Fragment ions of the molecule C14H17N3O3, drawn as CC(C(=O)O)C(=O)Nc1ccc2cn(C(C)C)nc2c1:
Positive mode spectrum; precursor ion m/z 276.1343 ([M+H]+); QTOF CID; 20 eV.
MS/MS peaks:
big peaks (>30%) at m/z 232.145 [C13H18N3O+].
mid-size peaks (5-30%) at m/z 190.098 [C10H12N3O+] 234.088 [C11H12N3O3+] 276.135 [C14H18N3O3+].
small peaks (<5%) at m/z 216.078 [C11H10N3O2+].
CCS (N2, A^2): 168.9
